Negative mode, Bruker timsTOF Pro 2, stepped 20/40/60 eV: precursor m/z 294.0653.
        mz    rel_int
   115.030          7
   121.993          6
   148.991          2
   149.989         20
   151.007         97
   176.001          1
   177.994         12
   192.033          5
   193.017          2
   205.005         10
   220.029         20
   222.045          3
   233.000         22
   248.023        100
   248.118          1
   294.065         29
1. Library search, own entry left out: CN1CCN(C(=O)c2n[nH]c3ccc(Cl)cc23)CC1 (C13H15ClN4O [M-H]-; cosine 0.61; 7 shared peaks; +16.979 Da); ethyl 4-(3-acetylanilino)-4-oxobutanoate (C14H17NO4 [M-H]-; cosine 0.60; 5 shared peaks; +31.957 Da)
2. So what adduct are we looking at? [M-H]-
3. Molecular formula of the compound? C13H14ClN3O3
4. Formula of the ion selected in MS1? C13H13ClN3O3-
5. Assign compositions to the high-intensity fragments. 248.023 C11H7ClN3O2-, 220.029 C10H7ClN3O-, 151.007 C7H4ClN2-
6. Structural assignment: CCOC(=O)CN(C)C(=O)c1n[nH]c2ccc(Cl)cc12
